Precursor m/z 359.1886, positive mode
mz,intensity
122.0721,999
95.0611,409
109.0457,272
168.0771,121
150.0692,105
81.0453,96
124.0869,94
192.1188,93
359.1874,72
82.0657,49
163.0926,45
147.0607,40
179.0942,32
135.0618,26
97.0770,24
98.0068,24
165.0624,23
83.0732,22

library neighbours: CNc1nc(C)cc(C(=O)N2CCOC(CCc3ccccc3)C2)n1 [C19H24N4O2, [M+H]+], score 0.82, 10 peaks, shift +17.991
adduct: [M+H]+
formula: C19H23FN4O2
fragments: 192.1188 C12H15FN+; 124.0869 C6H10N3+; 109.0457 C7H6F+
smiles: CNc1nc(C)cc(C(=O)N2CCC(CO)(Cc3ccc(F)cc3)C2)n1
instrument: Bruker timsTOF Pro 2
collision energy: 40 eV
ccs: 184.0
